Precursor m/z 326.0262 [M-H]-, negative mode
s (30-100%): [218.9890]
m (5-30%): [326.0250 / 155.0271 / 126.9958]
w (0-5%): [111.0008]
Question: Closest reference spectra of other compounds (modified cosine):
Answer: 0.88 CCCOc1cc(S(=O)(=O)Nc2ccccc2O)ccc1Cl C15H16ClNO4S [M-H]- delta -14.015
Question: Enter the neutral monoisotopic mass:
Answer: 327.0332
Question: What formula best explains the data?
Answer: C14H14ClNO4S
Question: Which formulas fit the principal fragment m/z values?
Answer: 218.9890 C8H8ClO3S-; 155.0271 C8H8ClO-; 126.9958 C6H4ClO-; 111.0008 C6H4Cl-
Question: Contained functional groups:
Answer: phenol; aniline nitrogen; sulfonamide; benzene ring; aryl chloride
Question: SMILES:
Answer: CCOc1ccc(Cl)cc1S(=O)(=O)Nc1ccccc1O
Question: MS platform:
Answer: Bruker timsTOF Pro 2
Question: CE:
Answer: 20 eV
Question: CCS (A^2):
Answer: 166.3
